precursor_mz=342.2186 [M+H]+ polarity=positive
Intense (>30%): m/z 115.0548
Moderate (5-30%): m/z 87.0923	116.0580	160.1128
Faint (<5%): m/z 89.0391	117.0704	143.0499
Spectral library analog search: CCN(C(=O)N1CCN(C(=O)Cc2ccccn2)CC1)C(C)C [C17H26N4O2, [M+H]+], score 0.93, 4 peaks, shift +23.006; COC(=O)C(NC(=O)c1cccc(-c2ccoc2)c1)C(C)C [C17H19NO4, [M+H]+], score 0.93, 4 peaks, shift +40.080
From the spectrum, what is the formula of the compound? C20H27N3O2
Annotated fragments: 160.1128 C11H14N+, 143.0499 C10H7O+, 115.0548 C9H7+, 87.0923 C4H11N2+
Top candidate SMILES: CN(C)C1(C(=O)N2CCN(C(=O)C3CC3)CC2)CCc2ccccc21
Proposed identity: 1-(4-cyclopropanecarbonylpiperazine-1-carbonyl)-N,N-dimethyl-2,3-dihydro-1H-inden-1-amine
Instrument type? Bruker timsTOF Pro 2
Which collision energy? 60 eV
